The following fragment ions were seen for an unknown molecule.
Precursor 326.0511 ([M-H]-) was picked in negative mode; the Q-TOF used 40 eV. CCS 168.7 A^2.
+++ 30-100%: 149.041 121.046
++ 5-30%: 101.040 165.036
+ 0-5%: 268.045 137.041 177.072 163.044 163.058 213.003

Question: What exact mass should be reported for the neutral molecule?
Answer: 327.0577
Question: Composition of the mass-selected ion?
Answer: C14H13FNO5S-
Question: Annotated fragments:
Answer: 149.041 C9H6FO-, 121.046 C8H6F-, 101.040 C8H5-
Question: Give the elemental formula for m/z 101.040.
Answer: C8H5-
Question: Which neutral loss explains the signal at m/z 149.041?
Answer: C5H7NO4S
Question: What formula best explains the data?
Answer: C14H14FNO5S
Question: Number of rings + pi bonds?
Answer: 8
Question: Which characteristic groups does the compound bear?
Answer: carboxylic acid, sulfonamide, benzene ring, furan, aryl fluoride
Question: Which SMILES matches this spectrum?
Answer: Cc1c(S(=O)(=O)N(CC=C)CC(=O)O)oc2ccc(F)cc12
